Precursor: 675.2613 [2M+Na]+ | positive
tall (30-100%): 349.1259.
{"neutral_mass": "326.1354", "formula": "C15H17F3N4O", "precursor_ion": "C30H34F6N8NaO2+", "instrument": "Bruker timsTOF Pro 2", "collision_energy": "40 eV", "ccs": "267.5"}
